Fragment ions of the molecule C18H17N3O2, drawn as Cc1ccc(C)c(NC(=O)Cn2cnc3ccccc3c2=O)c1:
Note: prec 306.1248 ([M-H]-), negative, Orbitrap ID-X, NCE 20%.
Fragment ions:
strong (>30%): 270.054 159.056 [C9H7N2O-] 306.125 [C18H16N3O2-]
medium (5-30%): 145.040 [C8H5N2O-] 177.067
weak (<5%): 224.049
